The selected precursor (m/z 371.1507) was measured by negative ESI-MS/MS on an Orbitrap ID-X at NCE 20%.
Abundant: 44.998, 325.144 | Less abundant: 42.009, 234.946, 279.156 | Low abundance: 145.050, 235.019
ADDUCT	[M+HCOO]-
FRAGMENTS	325.144 C13H21N6O2S-; 42.009 N3-
NEUTRAL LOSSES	CH2O2 (formic acid from the adduct) to 325.144
FORMULA	C13H22N6O2S
RDBE	6
SMILES	[N-]=[N+]=NCCCNC(=O)CCCCC1SCC2NC(=O)NC21
NAME	N-(3-Azidopropyl)biotinamide
